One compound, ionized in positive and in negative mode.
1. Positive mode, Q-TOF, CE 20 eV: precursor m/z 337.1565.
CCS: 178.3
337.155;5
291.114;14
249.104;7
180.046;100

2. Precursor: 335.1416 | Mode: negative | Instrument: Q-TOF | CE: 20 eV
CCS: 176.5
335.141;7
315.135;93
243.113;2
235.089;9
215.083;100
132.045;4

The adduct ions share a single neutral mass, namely 336.1492 from 337.1565 as [M+H]+, 336.1489 from 335.1416 as [M-H]-.
1. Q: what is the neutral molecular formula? C17H21FN2O4
2. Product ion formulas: from the [M+H]+ precursor, 291.114 C15H16FN2O3+; 249.104 C13H14FN2O2+; 180.046 C9H7FNO2+
3. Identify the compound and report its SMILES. CCOC(=O)CCN(C(=O)c1ccc(F)c(NC(C)=O)c1)C1CC1
